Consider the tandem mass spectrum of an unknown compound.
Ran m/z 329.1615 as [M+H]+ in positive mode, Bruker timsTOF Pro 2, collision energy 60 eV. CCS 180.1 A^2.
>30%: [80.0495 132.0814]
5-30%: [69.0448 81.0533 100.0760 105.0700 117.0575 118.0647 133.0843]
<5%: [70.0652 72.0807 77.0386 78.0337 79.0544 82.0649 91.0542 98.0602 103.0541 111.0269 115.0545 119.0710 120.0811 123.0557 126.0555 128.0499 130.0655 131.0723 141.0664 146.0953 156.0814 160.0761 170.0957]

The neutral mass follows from [M+H]+ as 329.1615 - 1.0073 = 328.1542 Da.
Only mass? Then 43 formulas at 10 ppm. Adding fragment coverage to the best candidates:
C14H21FN4O4 -1.4 ppm, 86%
C17H20N4O3 +2.1 ppm, 87%
C11H21N8O2P +5.2 ppm, 86%
C10H17FN10O2 +6.8 ppm, 86%
C14H24N4O3S -8.2 ppm, 87%
Parsimony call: C17H20N4O3 (+2.1 ppm, RDBE 10) beats C14H24N4O3S, which covers the fragments equally but needs more heteroatom kinds.
Given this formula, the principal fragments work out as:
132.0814 C9H10N+, loss of C8H11N3O3
118.0647 C8H8N+, loss of C9H13N3O3
117.0575 C8H7N+, loss of C9H14N3O3
105.0700 C8H9+, loss of C9H12N4O3
100.0760 C5H10NO+, loss of C12H11N3O2
80.0495 C5H6N+, loss of C12H15N3O3
69.0448 C3H5N2+, loss of C14H16N2O3
Which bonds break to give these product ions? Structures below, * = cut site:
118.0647 *N1CCc2ccccc21
117.0575 *N1CCc2ccccc21
105.0700 *CCc1ccccc1*
100.0760 *CN1CC(O)CC1*
Answer: C17H20N4O3, Cc1noc(C2CC(O)CN2CC(=O)N2CCc3ccccc32)n1
Without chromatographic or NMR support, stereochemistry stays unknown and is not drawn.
